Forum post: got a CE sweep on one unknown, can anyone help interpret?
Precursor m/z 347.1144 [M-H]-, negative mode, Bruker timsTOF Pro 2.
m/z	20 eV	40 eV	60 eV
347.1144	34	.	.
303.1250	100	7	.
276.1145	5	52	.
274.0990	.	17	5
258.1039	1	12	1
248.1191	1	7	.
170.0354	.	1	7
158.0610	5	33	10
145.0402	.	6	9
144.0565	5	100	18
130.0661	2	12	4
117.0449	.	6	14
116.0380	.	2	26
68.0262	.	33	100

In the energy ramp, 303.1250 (C18H15N4O-) starts as the base peak and 68.0262 (C2H2N3-) ends as it.
{"formula": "C19H16N4O3", "smiles": "N1(C(=O)c2cccc(-n3cncn3)c2)Cc2ccccc2CC1C(=O)O"}
